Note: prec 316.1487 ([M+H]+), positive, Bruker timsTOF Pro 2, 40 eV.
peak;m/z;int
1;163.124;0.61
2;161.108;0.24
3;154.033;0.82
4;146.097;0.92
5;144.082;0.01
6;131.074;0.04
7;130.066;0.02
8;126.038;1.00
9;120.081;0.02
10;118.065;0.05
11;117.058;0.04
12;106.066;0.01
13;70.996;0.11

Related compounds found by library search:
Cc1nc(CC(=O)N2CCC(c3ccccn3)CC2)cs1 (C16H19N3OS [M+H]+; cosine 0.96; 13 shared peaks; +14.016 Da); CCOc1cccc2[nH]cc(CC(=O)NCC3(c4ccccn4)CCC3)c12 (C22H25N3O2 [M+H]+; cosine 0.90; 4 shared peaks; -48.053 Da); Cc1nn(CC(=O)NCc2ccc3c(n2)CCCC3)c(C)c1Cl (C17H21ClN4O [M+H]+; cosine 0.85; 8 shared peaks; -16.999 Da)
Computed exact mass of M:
315.1405
Which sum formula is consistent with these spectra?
C17H21N3OS
Fragment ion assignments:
163.124 C10H15N2+; 161.108 C10H13N2+; 154.033 C7H8NOS+; 146.097 C10H12N+; 131.074 C9H9N+; 126.038 C6H8NS+; 118.065 C8H8N+; 117.058 C8H7N+
Can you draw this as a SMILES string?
CCc1nc(CC(=O)N2CCC(c3ccccn3)CC2)cs1
Compound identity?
2-(2-ethyl-1,3-thiazol-4-yl)-1-[4-(pyridin-2-yl)piperidin-1-yl]ethan-1-one
